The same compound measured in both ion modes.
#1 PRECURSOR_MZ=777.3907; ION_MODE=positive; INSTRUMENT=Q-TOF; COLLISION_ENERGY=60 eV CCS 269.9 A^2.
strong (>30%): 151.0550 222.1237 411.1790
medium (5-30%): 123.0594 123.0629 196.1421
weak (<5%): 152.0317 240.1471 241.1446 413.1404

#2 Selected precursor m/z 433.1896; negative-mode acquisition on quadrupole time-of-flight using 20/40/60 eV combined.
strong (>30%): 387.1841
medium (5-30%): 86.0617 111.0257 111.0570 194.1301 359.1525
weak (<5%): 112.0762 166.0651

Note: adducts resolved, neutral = 388.1917 from 777.3907 as [2M+H]+; 388.1914 from 433.1896 as [M+HCOO]-.
Empirical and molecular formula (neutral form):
C20H25FN4O3
Annotate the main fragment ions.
from the [2M+H]+ precursor, 222.1237 C11H16N3O2+; 151.0550 C9H8FO+; 123.0594 C8H8F+
Suggested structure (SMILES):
CC(C)c1nc(C2CCN(C(=O)NC3CCOc4ccc(F)cc43)CC2)no1
Identity:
N-(6-fluoro-3,4-dihydro-2H-1-benzopyran-4-yl)-4-[5-(propan-2-yl)-1,2,4-oxadiazol-3-yl]piperidine-1-carboxamide
